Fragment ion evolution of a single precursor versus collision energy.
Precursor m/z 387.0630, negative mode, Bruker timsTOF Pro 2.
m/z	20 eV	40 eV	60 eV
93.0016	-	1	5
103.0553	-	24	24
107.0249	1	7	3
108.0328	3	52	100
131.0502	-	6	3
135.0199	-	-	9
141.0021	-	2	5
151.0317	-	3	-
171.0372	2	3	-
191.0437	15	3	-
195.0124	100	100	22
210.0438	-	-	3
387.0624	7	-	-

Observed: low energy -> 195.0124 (C9H7O3S-) base peak; high energy -> 108.0328 (C5H4N2O-) base peak.
Q: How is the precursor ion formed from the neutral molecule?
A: [M-H]-
Q: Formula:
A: C16H15F3N2O4S
Q: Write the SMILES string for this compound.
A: CCS(=O)(=O)c1ccccc1C(=O)Nc1ccc(OCC(F)(F)F)nc1
